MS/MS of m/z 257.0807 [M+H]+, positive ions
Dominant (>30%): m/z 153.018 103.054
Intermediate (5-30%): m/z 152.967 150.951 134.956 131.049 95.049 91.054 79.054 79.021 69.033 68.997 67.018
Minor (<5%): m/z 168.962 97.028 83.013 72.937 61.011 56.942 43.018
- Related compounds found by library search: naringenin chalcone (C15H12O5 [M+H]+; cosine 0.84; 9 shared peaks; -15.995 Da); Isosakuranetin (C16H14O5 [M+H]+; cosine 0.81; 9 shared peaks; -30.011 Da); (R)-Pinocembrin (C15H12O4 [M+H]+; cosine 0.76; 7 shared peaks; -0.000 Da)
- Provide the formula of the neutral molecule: C15H12O4
- Top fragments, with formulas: 153.018 C7H5O4+; 131.049 C9H7O+; 103.054 C8H7+
- Name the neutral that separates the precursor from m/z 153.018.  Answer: C8H8
- Classification: Phenylpropanoids and polyketides > Linear 1,3-diarylpropanoids
- Identify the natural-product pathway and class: Shikimates and Phenylpropanoids / Flavonoids
- Functional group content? ketone; phenol; benzene ring
- SMILES: O=C(C=Cc1ccccc1)c1c(O)cc(O)cc1O
- Substance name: Pinocembrin chalcone
- Which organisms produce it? Populus szechuanica, Populus laurifolia, among others
- MS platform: Orbitrap ID-X
- Collision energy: 60% (normalized)
